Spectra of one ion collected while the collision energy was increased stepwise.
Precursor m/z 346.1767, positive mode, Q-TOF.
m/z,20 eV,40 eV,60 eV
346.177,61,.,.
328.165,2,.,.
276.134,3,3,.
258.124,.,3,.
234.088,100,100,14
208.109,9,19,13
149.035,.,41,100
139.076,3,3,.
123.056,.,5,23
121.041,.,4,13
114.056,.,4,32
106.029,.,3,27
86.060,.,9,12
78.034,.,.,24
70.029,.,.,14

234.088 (C11H12N3O3+) is most intense at low collision energy but is overtaken by 149.035 (C7H5N2O2+) at high collision energy.
{"adduct": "[M+H]+", "fragments": "234.088 C11H12N3O3+, 208.109 C10H14N3O2+, 149.035 C7H5N2O2+, 123.056 C6H7N2O+, 121.041 C6H5N2O+, 114.056 C5H8NO2+, 106.029 C6H4NO+, 86.060 C4H8NO+", "formula": "C18H23N3O4", "name": "rac-(2R,3S)-2-cyclopropyl-N-[5-(morpholine-4-carbonyl)pyridin-2-yl]oxolane-3-carboxamide", "smiles": "O=C(Nc1ccc(C(=O)N2CCOCC2)cn1)C1CCOC1C1CC1"}
